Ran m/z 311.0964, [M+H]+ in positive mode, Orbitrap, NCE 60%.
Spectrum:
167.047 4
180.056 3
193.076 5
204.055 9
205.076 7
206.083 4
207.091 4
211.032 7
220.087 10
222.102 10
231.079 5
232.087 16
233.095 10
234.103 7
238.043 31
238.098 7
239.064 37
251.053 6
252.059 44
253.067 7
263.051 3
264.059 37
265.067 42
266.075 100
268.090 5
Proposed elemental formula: C16H14N4OS. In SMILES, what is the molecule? N#Cc1c(SCC(N)=O)nc2c(c1-c1cccnc1)CCC2. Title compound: 2-{[3-cyano-4-(3-pyridinyl)-6,7-dihydro-5H-cyclopenta[b]pyridin-2-yl]sulfanyl}acetamide.
